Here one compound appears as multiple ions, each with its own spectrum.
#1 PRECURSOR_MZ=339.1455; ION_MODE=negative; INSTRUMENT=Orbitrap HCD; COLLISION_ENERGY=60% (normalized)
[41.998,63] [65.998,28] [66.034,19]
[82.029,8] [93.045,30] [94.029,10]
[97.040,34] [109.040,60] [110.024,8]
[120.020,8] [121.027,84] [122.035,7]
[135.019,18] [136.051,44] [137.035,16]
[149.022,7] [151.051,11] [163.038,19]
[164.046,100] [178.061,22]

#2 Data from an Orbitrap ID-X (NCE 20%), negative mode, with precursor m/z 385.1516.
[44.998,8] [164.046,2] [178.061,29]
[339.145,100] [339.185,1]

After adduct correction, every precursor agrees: 340.1528 from 339.1455 as [M-H]-; 340.1534 from 385.1516 as [M+HCOO]-.
- Neutral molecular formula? C18H20N4O3
- Fragment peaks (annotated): from the [M-H]- precursor, 178.061 C8H8N3O2-; 164.046 C7H6N3O2-; 136.051 C6H6N3O-; 121.027 C5H3N3O-; 41.998 CNO-
- Compound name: 2-{3,6-DIMETHYL-4-OXO-4H,5H-[1,2]OXAZOLO[5,4-D]PYRIMIDIN-5-YL}-N-[2-(4-METHYLPHENYL)ETHYL]ACETAMIDE
- Write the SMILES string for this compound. Cc1ccc(CCNC(=O)Cn2c(C)nc3onc(C)c3c2=O)cc1
